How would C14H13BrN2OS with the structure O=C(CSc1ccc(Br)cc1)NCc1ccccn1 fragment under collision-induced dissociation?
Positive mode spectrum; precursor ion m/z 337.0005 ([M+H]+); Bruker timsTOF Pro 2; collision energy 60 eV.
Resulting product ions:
92.050/100, 122.019/47, 121.012/31, 109.077/17, 107.061/8, 80.050/5, 78.047/4, 110.061/3
Collision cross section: 159.7
